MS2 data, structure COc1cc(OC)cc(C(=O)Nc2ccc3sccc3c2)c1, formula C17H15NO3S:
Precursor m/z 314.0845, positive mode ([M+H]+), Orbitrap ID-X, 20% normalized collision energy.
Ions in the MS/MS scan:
INTENSE [30-100%]: m/z 165.0546 [C9H9O3+]; 314.0847 [C17H16NO3S+]
MODERATE [5-30%]: m/z 139.0753 [C8H11O2+]
FAINT [0-5%]: m/z 176.0165 [C9H6NOS+]
